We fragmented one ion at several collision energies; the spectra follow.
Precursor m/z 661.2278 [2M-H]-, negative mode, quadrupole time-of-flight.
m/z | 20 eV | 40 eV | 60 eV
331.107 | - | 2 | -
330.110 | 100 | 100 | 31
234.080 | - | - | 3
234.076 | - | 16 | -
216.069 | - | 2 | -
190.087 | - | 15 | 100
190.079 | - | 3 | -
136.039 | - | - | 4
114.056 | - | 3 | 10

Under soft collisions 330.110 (C16H16N3O5-) leads; under hard collisions 190.087 (C11H12NO2-) leads.
Formula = C16H17N3O5
Smiles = Cc1nc(COc2ccccc2C(=O)N2CCC(C(=O)O)C2)no1
